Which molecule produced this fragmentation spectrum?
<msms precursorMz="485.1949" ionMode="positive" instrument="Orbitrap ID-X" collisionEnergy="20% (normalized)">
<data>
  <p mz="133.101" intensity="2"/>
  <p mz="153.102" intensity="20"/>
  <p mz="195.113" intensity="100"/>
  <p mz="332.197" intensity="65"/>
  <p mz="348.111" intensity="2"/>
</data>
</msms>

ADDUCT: [M+H]+
FORMULA: C25H29ClN4O4
RDBE: 13
GROUPS: amide; lactam; urea; benzene ring; piperazine; aryl chloride
NAME: N-(3-chlorophenyl)-2-[2-(4-ethoxyanilino)-2-oxoethyl]-3-oxooctahydro-1(2H)-quinoxalinecarboxamide
SMILES: N(C(=O)N1C(CC(=O)Nc2ccc(OCC)cc2)C(=O)NC2CCCCC21)c1cccc(Cl)c1
